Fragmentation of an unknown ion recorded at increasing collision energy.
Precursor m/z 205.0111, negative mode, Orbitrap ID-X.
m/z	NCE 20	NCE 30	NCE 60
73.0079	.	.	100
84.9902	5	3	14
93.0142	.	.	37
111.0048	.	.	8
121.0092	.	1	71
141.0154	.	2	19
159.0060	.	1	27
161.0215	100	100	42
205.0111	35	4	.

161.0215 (C7H4F3O-) rules the low-energy spectrum, and 73.0079 (C6H-) rules the high-energy one.
Adduct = [M-H]-
Fragments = 161.0215 C7H4F3O-; 159.0060 C7H2F3O-; 141.0154 C7H3F2O-; 121.0092 C7H2FO-; 73.0079 C6H-
Formula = C8H5F3O3
Smiles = C(F)(F)(F)c1cc(O)cc(C(=O)O)c1
Name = 3-hydroxy-5-(trifluoromethyl)benzoic Acid
